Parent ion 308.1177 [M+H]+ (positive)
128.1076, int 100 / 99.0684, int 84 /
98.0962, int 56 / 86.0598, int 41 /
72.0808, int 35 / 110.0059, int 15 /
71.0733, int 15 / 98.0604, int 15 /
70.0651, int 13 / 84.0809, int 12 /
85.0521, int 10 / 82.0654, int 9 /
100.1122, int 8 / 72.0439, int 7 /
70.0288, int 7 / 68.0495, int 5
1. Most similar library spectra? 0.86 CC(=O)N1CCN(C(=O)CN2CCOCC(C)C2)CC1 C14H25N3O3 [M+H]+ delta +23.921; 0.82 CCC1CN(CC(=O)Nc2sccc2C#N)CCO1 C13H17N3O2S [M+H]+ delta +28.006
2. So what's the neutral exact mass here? 307.1103
3. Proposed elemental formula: C13H17N5O2S
4. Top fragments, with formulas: 128.1076 C7H14NO+, 98.0962 C6H12N+, 86.0598 C4H8NO+
5. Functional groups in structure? amide; morpholine; thiophene
6. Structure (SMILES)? CCC1CN(C(=O)Cn2nnc(-c3cccs3)n2)CCO1
7. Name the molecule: 1-(2-ethylmorpholin-4-yl)-2-[5-(thiophen-2-yl)-2H-1,2,3,4-tetrazol-2-yl]ethan-1-one
8. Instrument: Bruker timsTOF Pro 2
9. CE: 60 eV
10. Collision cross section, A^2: 176.5
